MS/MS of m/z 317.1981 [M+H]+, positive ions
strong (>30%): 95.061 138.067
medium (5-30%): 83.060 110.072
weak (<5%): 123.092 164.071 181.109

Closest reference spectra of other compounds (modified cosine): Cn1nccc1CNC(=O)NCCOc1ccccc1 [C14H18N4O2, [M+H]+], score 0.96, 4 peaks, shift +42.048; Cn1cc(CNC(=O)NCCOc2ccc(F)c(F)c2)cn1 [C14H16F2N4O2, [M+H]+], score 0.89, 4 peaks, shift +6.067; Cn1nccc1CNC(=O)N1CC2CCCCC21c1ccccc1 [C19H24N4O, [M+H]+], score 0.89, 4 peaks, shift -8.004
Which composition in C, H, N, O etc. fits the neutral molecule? C17H24N4O2
Assign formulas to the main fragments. 138.067 C6H8N3O+; 110.072 C5H8N3+; 95.061 C5H7N2+; 83.060 C4H7N2+
Present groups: urea; benzene ring; pyrazole
Compound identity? 3-[(1-methyl-1H-pyrazol-5-yl)methyl]-1-{2-[2-(propan-2-yl)phenoxy]ethyl}urea
Output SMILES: CC(C)c1ccccc1OCCNC(=O)NCc1ccnn1C
MS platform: Bruker timsTOF Pro 2
Collision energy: 40 eV
CCS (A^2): 174.5
